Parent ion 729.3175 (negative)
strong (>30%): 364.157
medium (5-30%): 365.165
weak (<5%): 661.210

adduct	[2M-H]-
formula	C22H23NO4
precursor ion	C44H45N2O8-
instrument	Bruker timsTOF Pro 2
collision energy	20 eV
ccs	258.7
